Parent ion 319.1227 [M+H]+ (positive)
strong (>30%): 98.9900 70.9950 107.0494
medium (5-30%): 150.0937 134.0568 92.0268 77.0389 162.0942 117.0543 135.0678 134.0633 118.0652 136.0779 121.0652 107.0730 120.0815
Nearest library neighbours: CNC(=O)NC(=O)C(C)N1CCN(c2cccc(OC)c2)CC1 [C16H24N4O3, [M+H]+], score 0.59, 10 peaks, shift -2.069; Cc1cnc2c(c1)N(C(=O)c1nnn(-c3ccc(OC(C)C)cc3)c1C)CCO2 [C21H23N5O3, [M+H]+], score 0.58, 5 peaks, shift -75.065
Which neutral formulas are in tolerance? C10H21F2N2O5P (-0.6 ppm), C15H18N4O2S (+1.2 ppm), C12H25ClFO4P (-2.8 ppm), C13H25Cl2FO3 (-3.3 ppm); 58 CHNOPSFCl formulas within 10 ppm
Write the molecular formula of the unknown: C15H18N4O2S
Which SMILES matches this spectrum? COc1cccc(N2CCN(C(=O)c3snnc3C)CC2)c1
Instrument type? Bruker timsTOF Pro 2
Energy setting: 60 eV
Collision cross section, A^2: 179.8
